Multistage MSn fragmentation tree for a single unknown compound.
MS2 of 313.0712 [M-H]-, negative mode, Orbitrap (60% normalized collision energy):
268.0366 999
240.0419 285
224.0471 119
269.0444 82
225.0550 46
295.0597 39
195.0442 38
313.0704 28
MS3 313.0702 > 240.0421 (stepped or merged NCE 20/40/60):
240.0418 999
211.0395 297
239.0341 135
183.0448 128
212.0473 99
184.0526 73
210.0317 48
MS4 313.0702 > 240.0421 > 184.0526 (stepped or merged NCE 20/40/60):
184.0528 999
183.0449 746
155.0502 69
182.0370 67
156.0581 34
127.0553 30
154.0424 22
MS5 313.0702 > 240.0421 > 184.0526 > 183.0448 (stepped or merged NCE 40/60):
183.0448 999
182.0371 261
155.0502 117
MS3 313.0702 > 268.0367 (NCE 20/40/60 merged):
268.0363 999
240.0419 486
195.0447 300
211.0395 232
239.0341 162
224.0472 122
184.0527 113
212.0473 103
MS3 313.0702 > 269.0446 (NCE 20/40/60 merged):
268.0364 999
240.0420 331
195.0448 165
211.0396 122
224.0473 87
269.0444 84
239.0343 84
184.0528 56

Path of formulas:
C17H13O6- -(C3H5O2)-> C14H8O4- -(C2O2)-> C12H8O2- -(H)-> C12H7O2-
C17H13O6- -(C2H5O)-> C15H8O5-
C17H13O6- -(C2H4O)-> C15H9O5-
FORMULA	C17H14O6
NP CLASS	Polyketides / Polycyclic aromatic polyketides
SMILES	CC(O)Cc1cc(O)c2c(c1)C(=O)c1cc(O)cc(O)c1C2=O
NAME	1,3,8-trihydroxy-6-[(2S)-2-hydroxypropyl]anthracene-9,10-dione
